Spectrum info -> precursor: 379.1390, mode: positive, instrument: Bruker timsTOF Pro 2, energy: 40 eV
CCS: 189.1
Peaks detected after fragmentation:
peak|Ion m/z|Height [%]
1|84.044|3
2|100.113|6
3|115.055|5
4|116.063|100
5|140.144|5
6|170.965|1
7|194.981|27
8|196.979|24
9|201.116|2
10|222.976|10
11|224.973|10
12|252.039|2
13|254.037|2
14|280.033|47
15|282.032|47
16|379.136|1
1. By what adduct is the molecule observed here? [M+H]+
2. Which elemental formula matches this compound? C19H27BrN2O
3. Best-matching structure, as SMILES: CC1CCN(C(C)CNC(=O)C2(c3cccc(Br)c3)CC2)CC1
